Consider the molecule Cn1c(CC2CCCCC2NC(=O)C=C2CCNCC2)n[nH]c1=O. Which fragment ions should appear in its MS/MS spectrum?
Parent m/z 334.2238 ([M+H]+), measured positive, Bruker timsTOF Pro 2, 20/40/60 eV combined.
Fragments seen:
334.2244 100
194.1298 33
211.1562 24
124.0766 19
95.0501 11
305.1982 11
317.1981 7
96.0814 7
112.0514 4
81.0706 3
237.1358 2
